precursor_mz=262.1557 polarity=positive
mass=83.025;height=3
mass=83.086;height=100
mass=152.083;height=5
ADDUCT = [M+H]+
NEUTRAL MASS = 261.1477
FORMULA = C14H19N3O2
SMILES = CCCc1nc(-c2noc(C3CCCCC3)n2)co1
INSTRUMENT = Bruker timsTOF Pro 2
COLLISION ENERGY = 40 eV
CCS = 168.8
